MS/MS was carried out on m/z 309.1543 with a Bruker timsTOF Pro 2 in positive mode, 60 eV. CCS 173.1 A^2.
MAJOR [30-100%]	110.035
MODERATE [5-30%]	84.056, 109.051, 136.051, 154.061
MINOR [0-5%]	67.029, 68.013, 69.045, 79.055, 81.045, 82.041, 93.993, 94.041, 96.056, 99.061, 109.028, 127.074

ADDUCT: [M+H]+
FORMULA: C12H19F3N4O2
GROUPS: amide; alcohol; pyrazole; trifluoromethyl
SMILES: CC(C)(C)C(NC(=O)c1cnn(CCO)c1N)C(F)(F)F
